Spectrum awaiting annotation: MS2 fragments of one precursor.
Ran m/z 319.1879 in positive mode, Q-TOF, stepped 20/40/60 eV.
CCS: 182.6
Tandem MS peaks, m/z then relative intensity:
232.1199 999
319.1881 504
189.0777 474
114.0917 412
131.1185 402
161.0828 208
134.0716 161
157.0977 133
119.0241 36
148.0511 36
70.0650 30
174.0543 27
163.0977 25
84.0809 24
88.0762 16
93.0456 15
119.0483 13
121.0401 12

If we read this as [M+H]+, the neutral should be 319.1879 - 1.0073 = 318.1806 Da.
Neutral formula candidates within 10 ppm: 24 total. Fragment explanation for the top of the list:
C15H22N6O2 +0.6 ppm, 100%
C12H23FN6O3 -3.0 ppm, 90%
C14H26N2O6 +4.8 ppm, 90%
Best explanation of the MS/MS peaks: C15H22N6O2 (+0.6 ppm, RDBE 8).
Formulas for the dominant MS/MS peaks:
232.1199 C11H14N5O+, loss of morpholine (C4H9NO)
189.0777 C9H9N4O+, loss of C6H14N2O
161.0828 C8H9N4+, loss of C7H14N2O2
157.0977 C7H13N2O2+, loss of C8H10N4
134.0716 C7H8N3+, loss of C8H15N3O2
131.1185 C6H15N2O+, loss of C9H8N4O
114.0917 C6H12NO+, loss of C9H11N5O
Everything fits Cc1nn(C)c2ncc(NC(=O)NCCN3CCOCC3)cc12, a C15H22N6O2 molecule.
